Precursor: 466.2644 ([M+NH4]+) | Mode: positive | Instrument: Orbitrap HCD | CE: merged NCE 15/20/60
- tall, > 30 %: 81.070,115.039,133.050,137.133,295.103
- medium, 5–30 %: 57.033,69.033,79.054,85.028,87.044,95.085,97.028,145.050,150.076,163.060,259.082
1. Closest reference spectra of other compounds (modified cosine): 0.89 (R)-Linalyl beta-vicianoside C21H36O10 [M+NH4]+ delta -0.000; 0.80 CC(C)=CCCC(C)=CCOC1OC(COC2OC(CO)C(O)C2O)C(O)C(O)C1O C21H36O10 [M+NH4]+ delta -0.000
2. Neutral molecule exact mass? 448.2308
3. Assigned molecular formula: C21H36O10
4. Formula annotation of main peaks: 295.103 C11H19O9+; 137.133 C10H17+; 133.050 C5H9O4+; 115.039 C5H7O3+; 81.070 C6H9+
5. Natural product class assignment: Terpenoids / Monoterpenoids / Acyclic monoterpenoids
6. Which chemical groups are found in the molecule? alcohol; glycoside; prenyl
7. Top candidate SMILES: CC(C)=CCCC(C)=CCOC1OC(COC2OCC(O)(CO)C2O)C(O)C(O)C1O
8. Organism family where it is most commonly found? Hypoxidaceae
